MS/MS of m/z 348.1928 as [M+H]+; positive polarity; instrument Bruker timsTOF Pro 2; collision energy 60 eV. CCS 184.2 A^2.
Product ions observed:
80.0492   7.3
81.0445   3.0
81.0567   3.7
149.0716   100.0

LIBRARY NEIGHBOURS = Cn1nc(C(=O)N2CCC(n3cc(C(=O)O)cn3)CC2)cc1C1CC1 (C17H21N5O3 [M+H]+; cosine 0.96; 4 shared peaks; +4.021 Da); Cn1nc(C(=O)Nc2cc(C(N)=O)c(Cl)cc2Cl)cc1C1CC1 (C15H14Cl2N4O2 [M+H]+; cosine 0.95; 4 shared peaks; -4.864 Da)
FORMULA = C18H25N3O4
SMILES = Cn1nc(C(=O)N2CCC(C3CCC(C(=O)O)O3)CC2)cc1C1CC1
